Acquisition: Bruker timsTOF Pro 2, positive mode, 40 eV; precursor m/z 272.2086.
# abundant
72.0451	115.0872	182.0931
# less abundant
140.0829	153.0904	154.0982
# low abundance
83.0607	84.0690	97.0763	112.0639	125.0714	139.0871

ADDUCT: [M+H]+
NEUTRAL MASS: 271.2008
PRECURSOR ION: C12H26N5O2+
FORMULA: C12H25N5O2
RDBE: 3
GROUPS: tertiary amine; urea; piperazine
SMILES: CN(C)C(=O)NCCN1CCN(C(=O)N(C)C)CC1
